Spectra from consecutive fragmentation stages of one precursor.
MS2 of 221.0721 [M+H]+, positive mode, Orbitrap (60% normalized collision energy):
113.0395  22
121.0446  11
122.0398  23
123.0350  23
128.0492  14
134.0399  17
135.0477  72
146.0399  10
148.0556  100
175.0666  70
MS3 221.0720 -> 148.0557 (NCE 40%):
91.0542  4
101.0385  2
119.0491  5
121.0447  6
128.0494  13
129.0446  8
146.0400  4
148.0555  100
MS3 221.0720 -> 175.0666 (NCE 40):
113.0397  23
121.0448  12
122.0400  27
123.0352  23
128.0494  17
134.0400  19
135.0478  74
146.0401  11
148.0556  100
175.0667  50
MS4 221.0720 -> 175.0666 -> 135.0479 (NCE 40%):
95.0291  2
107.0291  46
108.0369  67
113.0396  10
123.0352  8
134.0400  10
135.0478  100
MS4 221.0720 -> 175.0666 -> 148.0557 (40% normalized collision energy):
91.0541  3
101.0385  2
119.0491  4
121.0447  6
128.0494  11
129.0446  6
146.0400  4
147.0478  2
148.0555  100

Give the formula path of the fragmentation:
C11H10FN2O2+ -(CH2O2)-> C10H8FN2+ -(C2H2N)-> C8H6FN+
C11H10FN2O2+ -(CH2O2)-> C10H8FN2+ -(CHN)-> C9H7FN+
Formula	C11H9FN2O2
Smiles	O=C(O)Cc1ccn(-c2ccc(F)cc2)n1
